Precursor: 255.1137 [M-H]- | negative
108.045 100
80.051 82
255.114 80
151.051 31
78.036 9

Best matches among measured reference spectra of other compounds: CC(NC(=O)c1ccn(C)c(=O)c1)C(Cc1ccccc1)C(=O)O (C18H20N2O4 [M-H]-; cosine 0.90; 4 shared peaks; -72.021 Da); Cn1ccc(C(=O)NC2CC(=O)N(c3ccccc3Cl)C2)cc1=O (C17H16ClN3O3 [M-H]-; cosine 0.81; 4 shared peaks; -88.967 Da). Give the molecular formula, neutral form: C15H16N2O2. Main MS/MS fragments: 151.051 C7H7N2O2-; 108.045 C6H6NO-; 80.051 C5H6N-; 78.036 C5H4N-. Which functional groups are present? amide; benzene ring; pyridine. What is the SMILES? Cc1ccccc1CNC(=O)c1ccn(C)c(=O)c1. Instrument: Bruker timsTOF Pro 2. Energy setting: 20/40/60 eV combined. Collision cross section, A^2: 166.5.
